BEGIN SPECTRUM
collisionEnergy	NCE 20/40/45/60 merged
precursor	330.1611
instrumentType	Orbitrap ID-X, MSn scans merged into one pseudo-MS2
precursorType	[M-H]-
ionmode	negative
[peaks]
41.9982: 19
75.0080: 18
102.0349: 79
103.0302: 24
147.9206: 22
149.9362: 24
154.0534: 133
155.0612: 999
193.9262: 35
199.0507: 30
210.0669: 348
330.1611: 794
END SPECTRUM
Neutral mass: 331.1685
Calculated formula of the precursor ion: C21H20N3O-
What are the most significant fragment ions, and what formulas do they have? 210.0669 C12H8N3O-, 155.0612 C10H7N2-, 154.0534 C10H6N2-, 102.0349 C7H4N-
Which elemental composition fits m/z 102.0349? C7H4N-
m/z 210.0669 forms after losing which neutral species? C9H12
Composition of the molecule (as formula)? C21H21N3O
rdbe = 13
Q: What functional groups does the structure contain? amide; benzene ring; pyridine
Give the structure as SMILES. N(Cc1cccnc1-c1ccncc1)C(=O)c1ccc(CCC)cc1
